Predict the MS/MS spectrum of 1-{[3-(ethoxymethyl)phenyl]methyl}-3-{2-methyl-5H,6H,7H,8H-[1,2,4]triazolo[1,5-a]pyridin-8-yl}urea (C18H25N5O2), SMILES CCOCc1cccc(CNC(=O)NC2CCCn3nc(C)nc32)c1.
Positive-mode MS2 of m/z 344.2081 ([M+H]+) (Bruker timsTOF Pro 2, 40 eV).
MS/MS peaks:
        #       m/z Rel. Int.     label
=======================================
        1    68.050       2.1    C4H6N+
        2   105.070      10.1     C8H9+
        3   120.081       5.3   C8H10N+
        4   136.088     100.0  C7H10N3+
        5   153.114       7.0  C7H13N4+
        6   179.093       2.8 C8H11N4O+
